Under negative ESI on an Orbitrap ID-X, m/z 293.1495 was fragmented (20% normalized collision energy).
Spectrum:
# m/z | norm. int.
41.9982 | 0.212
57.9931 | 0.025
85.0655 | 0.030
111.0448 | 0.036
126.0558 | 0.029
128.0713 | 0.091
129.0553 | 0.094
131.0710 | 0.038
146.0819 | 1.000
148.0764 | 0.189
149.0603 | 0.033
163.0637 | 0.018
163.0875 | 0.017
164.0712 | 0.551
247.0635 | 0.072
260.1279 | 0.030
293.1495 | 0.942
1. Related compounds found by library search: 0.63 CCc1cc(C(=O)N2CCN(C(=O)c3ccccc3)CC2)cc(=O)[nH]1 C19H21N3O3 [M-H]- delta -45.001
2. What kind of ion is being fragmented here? [M-H]-
3. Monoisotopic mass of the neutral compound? 294.1580
4. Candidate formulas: C8H19FN8O3 (+1.2 ppm), C14H25F2O2P (+2.6 ppm), C13H24F2N2OS (-3.3 ppm), C15H22N2O4 (-4.0 ppm), C13H21F3N2O2 (+4.3 ppm); 9 CHNOPSFCl formulas within 5 ppm
5. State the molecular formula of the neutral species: C15H22N2O4
6. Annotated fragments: 164.0712 C9H10NO2-; 148.0764 C9H10NO-; 146.0819 C6H12NO3-; 129.0553 C6H9O3-; 41.9982 CNO-
7. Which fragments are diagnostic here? 41.9982 = cyanate
8. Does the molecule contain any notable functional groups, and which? amide, benzene ring
9. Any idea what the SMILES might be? N(OCCCCCC(=O)NO)C(=O)c1cc(C)cc(C)c1
